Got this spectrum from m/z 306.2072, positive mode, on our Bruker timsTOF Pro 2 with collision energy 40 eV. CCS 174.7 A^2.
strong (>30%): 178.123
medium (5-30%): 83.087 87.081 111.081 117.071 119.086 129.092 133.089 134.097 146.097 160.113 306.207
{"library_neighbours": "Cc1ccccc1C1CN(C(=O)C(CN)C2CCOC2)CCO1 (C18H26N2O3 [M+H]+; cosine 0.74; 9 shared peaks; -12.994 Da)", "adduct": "[M+H]+", "candidate_formulas": "C11H27N7OS (+0.5 ppm), C18H27NO3 (+2.7 ppm), C12H28N5O2P (+6.1 ppm), C11H24FN7O2 (+7.8 ppm), C13H25F2N5O (-9.2 ppm); 10 CHNOPSFCl formulas within 10 ppm", "formula": "C18H27NO3", "precursor_ion": "C18H28NO3+", "smiles": "Cc1ccccc1C1CN(CCC(C)(C)CC(=O)O)CCO1"}
